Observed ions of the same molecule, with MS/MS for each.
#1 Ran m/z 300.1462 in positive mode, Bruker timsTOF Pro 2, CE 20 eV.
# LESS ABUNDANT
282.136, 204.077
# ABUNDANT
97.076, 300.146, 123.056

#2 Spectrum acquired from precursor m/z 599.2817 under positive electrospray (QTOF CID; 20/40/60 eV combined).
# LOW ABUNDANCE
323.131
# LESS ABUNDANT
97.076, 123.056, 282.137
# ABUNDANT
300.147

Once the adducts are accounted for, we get 299.1389 from 300.1462 as [M+H]+, 299.1372 from 599.2817 as [2M+H]+.
Q: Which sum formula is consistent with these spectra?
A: C15H17N5O2
Q: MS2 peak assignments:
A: from the [M+H]+ precursor, 282.136 C15H16N5O+, 204.077 C10H10N3O2+, 123.056 C6H7N2O+, 97.076 C5H9N2+
Q: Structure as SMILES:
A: Cc1nn(C)cc1C(=O)Nc1cccc(N2CCNC2=O)c1
